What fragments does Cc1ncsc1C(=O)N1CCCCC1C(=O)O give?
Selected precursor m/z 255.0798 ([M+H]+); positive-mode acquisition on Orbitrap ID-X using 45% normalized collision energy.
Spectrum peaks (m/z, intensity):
{"ms2": [[56.049,7],[70.995,9],[73.010,13],[84.080,93],[86.096,7],[98.006,13],[100.021,79],[126.000,100],[128.070,48],[144.011,24],[211.090,11],[255.080,16]]}
